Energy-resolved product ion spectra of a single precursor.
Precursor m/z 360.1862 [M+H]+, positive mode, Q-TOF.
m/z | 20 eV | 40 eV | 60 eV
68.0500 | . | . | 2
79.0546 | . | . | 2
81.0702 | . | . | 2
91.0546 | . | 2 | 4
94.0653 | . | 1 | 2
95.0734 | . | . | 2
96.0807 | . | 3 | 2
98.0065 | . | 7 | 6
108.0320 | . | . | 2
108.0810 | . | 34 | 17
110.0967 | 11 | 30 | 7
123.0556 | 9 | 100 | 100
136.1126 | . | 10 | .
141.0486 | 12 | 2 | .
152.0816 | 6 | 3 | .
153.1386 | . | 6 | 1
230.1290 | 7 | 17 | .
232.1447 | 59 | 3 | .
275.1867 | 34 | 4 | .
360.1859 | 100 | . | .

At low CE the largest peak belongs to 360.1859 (C18H26N5OS+); by high CE, 123.0556 (C6H7N2O+) is largest.
1. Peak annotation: 275.1867 C15H23N4O+; 232.1447 C13H18N3O+; 230.1290 C13H16N3O+; 141.0486 C6H9N2S+; 123.0556 C6H7N2O+; 110.0967 C7H12N+; 108.0810 C7H10N+
2. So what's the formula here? C18H25N5OS
3. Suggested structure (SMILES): CCc1cc(C(=O)N2CCC3(CC2)CC3N(C)Cc2nccs2)[nH]n1
